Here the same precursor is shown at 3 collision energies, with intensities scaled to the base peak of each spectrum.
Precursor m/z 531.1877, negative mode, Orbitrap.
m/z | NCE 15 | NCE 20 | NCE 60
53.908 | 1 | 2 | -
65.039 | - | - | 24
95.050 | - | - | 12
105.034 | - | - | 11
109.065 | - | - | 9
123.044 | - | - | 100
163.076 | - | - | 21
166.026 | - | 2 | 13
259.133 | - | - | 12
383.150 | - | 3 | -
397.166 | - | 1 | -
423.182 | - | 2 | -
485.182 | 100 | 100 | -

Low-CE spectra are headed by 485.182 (C26H29O9-); high-CE spectra are headed by 123.044 (C7H7O2-).
Question: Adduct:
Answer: [M+HCOO]-
Question: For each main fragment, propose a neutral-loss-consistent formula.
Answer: 485.182 C26H29O9-; 259.133 C16H19O3-; 166.026 C8H6O4-; 163.076 C10H11O2-; 123.044 C7H7O2-; 105.034 C7H5O-; 95.050 C6H7O-; 65.039 C5H5-
Question: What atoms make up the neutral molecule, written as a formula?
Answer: C26H30O9
Question: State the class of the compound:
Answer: Lipids and lipid-like molecules / Steroids and steroid derivatives
Question: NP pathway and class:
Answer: Terpenoids > Triterpenoids > Limonoids
Question: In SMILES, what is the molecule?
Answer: O1C(=O)C2OC23C(C)(CCC2C45COC(=O)CC4OC(C)(C)C5C(=O)C(O)C23C)C1c1ccoc1
Question: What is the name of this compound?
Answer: Rutaevin
